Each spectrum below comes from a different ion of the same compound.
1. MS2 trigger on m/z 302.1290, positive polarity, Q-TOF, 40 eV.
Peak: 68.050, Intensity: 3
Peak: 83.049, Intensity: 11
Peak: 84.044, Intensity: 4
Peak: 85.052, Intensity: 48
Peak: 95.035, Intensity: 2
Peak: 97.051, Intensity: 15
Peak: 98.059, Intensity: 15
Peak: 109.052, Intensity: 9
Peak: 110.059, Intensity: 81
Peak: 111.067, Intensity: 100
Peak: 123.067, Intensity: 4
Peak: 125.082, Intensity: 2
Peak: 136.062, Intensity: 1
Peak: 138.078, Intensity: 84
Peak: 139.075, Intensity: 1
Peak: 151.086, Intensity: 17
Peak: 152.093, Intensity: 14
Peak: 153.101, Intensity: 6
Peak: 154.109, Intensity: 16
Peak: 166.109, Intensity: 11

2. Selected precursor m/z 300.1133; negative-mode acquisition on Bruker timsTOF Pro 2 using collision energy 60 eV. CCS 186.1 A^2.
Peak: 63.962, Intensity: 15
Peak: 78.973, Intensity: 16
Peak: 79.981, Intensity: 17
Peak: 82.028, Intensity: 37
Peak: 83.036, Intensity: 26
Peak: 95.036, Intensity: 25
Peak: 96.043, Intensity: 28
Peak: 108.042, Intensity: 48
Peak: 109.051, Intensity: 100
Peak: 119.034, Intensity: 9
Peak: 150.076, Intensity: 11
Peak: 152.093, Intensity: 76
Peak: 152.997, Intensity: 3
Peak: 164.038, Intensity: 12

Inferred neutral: 301.1217 from 302.1290 as [M+H]+; 301.1206 from 300.1133 as [M-H]-
Best-fit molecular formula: C11H19N5O3S. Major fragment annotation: from the [M-H]- precursor, 152.093 C6H10N5-; 109.051 C4H5N4-; 95.036 C3H3N4-; 83.036 C2H3N4-; 79.981 H2NO2S-. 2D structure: O=S(=O)(CC1CCOC1)N1CCN(c2nc[nH]n2)CC1.
